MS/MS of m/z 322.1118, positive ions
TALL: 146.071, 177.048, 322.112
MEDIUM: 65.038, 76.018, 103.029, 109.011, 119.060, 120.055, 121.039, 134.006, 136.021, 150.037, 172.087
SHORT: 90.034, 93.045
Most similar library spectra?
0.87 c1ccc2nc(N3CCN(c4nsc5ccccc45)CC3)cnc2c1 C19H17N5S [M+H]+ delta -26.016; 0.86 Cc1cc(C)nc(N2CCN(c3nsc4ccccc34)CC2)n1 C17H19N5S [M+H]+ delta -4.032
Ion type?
[M+H]+
Possible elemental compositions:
C17H15N5S (-0.9 ppm), C13H18ClF2N3O2 (-3.2 ppm), C19H16ClN3 (+3.9 ppm), C14H22ClFNO2P (-4.8 ppm); 24 CHNOPSFCl formulas within 5 ppm
Predicted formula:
C17H15N5S
Neutral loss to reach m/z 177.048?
C8H7N3
RDBE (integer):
13
Inferred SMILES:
N#Cc1cccc(N2CCN(c3nsc4ccccc34)CC2)n1
Which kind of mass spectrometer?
Orbitrap ID-X, MSn scans merged into one pseudo-MS2
Which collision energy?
stepped or merged NCE 20/40/45/60
